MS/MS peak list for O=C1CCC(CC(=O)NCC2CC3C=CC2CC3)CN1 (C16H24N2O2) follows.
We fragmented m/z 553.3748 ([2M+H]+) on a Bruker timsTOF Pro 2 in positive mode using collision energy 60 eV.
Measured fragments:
BEGIN PEAKS
67.055	9% C5H7+
79.055	13% C6H7+
96.045	36% C5H6NO+
114.090	7% C6H12NO+
121.101	33% C9H13+
138.128	55% C9H16N+
140.071	39% C7H10NO2+
157.099	9%
164.108	8% C10H14NO+
277.192	100% C16H25N2O2+
END PEAKS
